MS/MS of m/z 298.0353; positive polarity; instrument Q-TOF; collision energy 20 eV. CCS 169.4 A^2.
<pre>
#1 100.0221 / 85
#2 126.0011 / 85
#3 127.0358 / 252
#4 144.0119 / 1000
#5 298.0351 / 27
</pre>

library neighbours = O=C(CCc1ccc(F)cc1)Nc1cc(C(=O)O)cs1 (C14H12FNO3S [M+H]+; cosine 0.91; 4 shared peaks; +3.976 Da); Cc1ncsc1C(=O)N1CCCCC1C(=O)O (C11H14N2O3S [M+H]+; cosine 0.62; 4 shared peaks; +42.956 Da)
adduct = [M+H]+
candidate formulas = C7H9ClFN5O5 (+1.3 ppm), C13H9F2NO3S (+3.0 ppm), C11H11F4NS2 (+3.8 ppm), C10H9Cl2N7 (-5.5 ppm), C9H8N5O5P (+5.8 ppm); 57 CHNOPSFCl formulas within 10 ppm
formula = C13H9F2NO3S
precursor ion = C13H10F2NO3S+
fragments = 144.0119 C5H6NO2S+, 127.0358 C7H5F2+, 100.0221 C4H6NS+
smiles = O=C(Cc1ccc(F)c(F)c1)Nc1cc(C(=O)O)cs1
